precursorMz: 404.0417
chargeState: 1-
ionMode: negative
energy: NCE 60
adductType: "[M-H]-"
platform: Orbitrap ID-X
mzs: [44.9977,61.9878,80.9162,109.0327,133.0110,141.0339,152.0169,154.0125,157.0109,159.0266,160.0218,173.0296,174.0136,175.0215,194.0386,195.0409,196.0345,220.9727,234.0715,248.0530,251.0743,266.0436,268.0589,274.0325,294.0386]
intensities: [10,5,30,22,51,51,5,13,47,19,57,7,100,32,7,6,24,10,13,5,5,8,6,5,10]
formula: C19H16FNO4S2
groups: ester, aniline nitrogen, sulfonamide, benzene ring, thiophene, aryl fluoride
smiles: CCOC(=O)c1scc(-c2ccccc2)c1S(=O)(=O)Nc1ccccc1F
